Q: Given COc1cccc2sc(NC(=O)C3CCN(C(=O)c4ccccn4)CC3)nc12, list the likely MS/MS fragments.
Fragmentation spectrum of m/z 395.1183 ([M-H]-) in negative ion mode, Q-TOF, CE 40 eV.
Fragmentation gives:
- >30%: 164.005 [C7H4N2OS-], 179.028 [C8H7N2OS-], 190.992 [C8H3N2O2S-], 380.094 [C19H16N4O3S-], 274.066 [C13H12N3O2S-]
- 5-30%: 395.117 [C20H19N4O3S-], 162.997 [C7H3N2OS-], 245.039 [C12H9N2O2S-]
- <5%: 379.088 [C19H15N4O3S-], 337.089, 139.009
Ion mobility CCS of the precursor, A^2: 203.4
